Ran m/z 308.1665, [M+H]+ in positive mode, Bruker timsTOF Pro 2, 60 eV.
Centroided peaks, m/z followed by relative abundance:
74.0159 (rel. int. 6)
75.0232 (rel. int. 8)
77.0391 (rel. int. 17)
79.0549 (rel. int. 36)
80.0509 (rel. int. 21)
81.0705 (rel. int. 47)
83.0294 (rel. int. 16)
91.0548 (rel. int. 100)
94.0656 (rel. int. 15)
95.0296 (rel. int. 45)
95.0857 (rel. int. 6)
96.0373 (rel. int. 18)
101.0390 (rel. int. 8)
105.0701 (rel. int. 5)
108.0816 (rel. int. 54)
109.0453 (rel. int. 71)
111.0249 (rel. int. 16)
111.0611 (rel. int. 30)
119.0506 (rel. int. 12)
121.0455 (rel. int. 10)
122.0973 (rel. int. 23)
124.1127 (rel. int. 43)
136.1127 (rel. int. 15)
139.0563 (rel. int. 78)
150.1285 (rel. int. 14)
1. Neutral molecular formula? C17H22FNO3
2. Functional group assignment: carboxylic acid, tertiary amine, benzene ring, pyrrolidine, aryl fluoride
3. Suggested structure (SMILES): O=C(O)C1CC2CCCCC2N1CCOc1ccccc1F
